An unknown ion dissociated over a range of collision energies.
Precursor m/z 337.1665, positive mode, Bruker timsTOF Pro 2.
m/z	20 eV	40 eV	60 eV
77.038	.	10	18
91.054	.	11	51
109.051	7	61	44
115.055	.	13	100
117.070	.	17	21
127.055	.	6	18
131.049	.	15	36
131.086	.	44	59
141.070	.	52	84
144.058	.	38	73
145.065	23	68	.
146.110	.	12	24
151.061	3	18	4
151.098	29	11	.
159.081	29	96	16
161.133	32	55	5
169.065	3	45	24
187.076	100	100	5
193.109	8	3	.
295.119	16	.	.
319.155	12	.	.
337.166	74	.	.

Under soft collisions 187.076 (C12H11O2+) leads; under hard collisions 115.055 (C9H7+) leads.
adduct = [M+H]+
fragments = 319.155 C19H19N4O+; 295.119 C16H15N4O2+; 187.076 C12H11O2+; 169.065 C12H9O+; 159.081 C11H11O+; 151.098 C7H11N4+; 146.110 C11H14+; 145.065 C10H9O+
formula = C19H20N4O2
smiles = CC(C)n1cc(C#N)c(NC(=O)C2CC23CCOc2ccccc23)n1
